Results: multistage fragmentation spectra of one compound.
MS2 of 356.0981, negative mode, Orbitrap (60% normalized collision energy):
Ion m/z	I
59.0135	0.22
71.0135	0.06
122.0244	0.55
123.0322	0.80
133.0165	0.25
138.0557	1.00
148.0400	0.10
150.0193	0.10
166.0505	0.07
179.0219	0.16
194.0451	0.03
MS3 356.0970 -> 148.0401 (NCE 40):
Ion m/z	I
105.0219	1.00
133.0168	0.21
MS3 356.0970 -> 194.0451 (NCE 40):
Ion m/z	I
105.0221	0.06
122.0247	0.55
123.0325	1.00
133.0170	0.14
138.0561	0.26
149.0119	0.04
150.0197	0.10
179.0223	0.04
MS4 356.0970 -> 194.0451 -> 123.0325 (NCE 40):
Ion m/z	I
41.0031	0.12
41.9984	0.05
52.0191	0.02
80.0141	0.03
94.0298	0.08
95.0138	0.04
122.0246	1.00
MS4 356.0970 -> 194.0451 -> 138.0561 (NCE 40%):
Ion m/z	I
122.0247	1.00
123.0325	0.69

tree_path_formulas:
C15H18NO9- -(C7H12O7)-> C8H6NO2-
C15H18NO9- -(C6H10O5)-> C9H8NO4- -(C3H3O2)-> C6H5NO2-
C15H18NO9- -(C6H10O5)-> C9H8NO4- -(C2O2)-> C7H8NO2-
The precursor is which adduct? [M-H]-
From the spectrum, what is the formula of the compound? C15H19NO9
What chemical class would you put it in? Carbohydrates and carbohydrate conjugates
In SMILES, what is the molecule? c12ccc(OC)cc1OC(OC1OC(CO)C(O)C(O)C1O)C(=O)N2
Name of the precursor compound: (2S,3R,4S,5S,6R)-2-[[(2R)-3-hydroxy-7-methoxy-2H-1,4-benzoxazin-2-yl]oxy]-6-(hydroxymethyl)oxane-3,4,5-triol
Typical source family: Poaceae
